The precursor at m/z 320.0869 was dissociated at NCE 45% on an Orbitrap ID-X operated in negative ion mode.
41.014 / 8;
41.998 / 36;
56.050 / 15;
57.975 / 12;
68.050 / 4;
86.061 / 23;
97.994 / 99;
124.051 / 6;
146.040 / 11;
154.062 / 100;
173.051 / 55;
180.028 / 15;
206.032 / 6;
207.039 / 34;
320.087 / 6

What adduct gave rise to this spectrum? [M-H]-. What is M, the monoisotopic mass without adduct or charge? 321.0947. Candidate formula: C15H16FN3O2S. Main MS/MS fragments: 207.039 C10H8FN2S-, 206.032 C10H7FN2S-, 97.994 C3H2N2S-, 86.061 C4H8NO-, 68.050 C4H6N-, 56.050 C3H6N-, 41.998 CNO-, 41.014 CHN2-. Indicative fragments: 41.998 = cyanate. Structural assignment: O=C(Nc1ncc(Cc2cccc(F)c2)s1)N1CCOCC1.
